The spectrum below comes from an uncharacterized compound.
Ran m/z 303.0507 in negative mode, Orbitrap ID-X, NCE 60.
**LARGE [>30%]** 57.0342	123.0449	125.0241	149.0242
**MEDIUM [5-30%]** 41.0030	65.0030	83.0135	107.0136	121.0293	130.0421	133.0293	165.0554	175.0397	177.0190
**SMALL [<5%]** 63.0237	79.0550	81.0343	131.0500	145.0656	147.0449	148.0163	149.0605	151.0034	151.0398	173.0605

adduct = [M-H]-
formula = C15H12O7
class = Phenylpropanoids and polyketides > Flavonoids > Flavans
smiles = O=C1c2c(O)cc(O)cc2OC(c2c(O)cccc2O)C1O
